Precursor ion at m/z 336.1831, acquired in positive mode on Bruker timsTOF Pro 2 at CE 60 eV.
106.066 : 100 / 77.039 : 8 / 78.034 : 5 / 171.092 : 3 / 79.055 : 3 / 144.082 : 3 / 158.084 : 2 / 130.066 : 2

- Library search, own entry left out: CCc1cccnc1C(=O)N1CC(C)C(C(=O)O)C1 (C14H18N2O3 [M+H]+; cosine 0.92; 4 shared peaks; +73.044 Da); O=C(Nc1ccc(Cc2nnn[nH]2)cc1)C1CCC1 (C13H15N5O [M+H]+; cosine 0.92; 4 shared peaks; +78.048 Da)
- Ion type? [M+H]+
- Determine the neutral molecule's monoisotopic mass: 335.1746
- Molecular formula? C19H21N5O
- Ion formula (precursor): C19H22N5O+
- Elucidated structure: O=C(NCCc1ccncc1)NCCc1ccc(-n2cccn2)cc1
